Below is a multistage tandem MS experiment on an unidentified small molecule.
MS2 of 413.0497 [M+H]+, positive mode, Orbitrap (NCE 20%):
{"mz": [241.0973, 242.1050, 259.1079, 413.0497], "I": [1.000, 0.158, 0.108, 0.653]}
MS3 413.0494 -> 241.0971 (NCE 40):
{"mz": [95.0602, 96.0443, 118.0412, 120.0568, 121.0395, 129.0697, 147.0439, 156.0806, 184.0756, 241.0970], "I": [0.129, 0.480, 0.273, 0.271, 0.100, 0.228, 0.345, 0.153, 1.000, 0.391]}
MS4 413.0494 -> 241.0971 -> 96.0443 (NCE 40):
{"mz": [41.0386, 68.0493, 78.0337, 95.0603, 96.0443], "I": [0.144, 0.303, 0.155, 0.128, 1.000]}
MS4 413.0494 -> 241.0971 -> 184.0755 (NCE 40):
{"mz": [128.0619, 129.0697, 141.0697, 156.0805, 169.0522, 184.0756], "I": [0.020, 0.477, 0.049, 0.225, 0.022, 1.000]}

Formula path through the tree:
C20H18BrN2O3+ -(C6H5BrO)-> C14H13N2O2+ -(C2H3NO)-> C12H10NO+
Which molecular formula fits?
C20H17BrN2O3
Name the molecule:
3-[(2-bromophenoxy)methyl]-4-methoxy-N-(3-pyridinyl)benzamide
2D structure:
COc1ccc(C(=O)Nc2cccnc2)cc1COc1ccccc1Br
